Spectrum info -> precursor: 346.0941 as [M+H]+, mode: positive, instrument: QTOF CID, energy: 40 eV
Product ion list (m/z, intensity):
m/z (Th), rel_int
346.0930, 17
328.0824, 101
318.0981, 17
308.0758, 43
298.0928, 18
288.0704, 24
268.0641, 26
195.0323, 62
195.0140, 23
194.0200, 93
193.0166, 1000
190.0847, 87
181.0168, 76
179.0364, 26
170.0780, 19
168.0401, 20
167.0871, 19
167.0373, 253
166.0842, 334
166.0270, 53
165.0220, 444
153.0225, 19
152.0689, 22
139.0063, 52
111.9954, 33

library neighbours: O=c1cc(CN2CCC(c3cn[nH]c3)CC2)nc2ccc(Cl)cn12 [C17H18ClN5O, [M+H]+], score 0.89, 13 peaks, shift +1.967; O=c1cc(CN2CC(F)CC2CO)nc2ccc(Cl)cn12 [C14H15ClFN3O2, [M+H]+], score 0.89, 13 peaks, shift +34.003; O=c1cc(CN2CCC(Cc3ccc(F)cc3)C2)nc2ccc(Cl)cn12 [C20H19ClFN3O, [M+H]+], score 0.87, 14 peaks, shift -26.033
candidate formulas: C17H16ClN3O3 (-3.5 ppm), C15H15ClF3N3O (+3.6 ppm), C15H21ClNO4P (-8.3 ppm), C12H24ClNO4S2 (+9.6 ppm); 81 CHNOPSFCl formulas within 10 ppm
formula: C15H15ClF3N3O
fragments: 328.0824 C15H14ClF3N3+, 308.0758 C15H13ClF2N3+, 195.0323 C9H8ClN2O+, 193.0166 C9H6ClN2O+, 181.0168 C8H6ClN2O+, 167.0373 C8H8ClN2+, 166.0842 C7H11F3N+
smiles: O=c1cc(CN2CCCC(C(F)(F)F)C2)nc2ccc(Cl)cn12
